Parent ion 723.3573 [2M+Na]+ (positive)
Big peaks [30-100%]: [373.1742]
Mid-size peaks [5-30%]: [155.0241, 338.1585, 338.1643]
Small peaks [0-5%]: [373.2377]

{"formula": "C19H22N6O", "precursor_ion": "C38H44N12NaO2+", "fragments": "373.1742 C19H22N6NaO+", "smiles": "Cc1nn(C)c(-n2cccn2)c1C(=O)NCC1NCCc2ccccc21", "instrument": "Bruker timsTOF Pro 2", "collision_energy": "stepped 20/40/60 eV", "ccs": "259.5"}
